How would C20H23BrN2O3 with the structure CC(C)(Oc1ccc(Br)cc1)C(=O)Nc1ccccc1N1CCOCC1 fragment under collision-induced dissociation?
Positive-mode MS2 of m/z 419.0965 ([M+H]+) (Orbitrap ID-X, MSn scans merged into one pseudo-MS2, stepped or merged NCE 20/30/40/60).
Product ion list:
```text
219.1493;100%
119.0604;89%
248.1519;70%
247.1441;69%
163.0867;55%
419.0969;55%
178.1103;40%
118.0526;36%
229.1337;28%
135.0917;26%
146.0839;24%
176.0946;22%
145.0761;21%
205.1337;21%
230.1415;18%
159.0918;17%
```
